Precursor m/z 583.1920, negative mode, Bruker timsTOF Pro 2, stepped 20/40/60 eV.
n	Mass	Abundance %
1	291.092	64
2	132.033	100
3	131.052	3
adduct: [2M-H]-
formula: C13H16N4O2S
smiles: Oc1ccc(-n2nnnc2SCC2CCOCC2)cc1
